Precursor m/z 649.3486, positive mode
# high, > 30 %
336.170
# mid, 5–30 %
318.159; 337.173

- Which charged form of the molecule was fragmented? [2M+Na]+
- Calculate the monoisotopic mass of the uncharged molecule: 313.1790
- MolecularFormula: C18H23N3O2
- What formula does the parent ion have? C36H46N6NaO4+
- Annotated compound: N-[(1S,2R)-2-hydroxy-2,3-dihydro-1H-inden-1-yl]-1-(pentan-3-yl)-1H-pyrazole-3-carboxamide
- Give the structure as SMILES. CCC(CC)n1ccc(C(=O)NC2c3ccccc3CC2O)n1
- MS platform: Bruker timsTOF Pro 2
- CE: 60 eV
- Collision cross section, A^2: 263.5
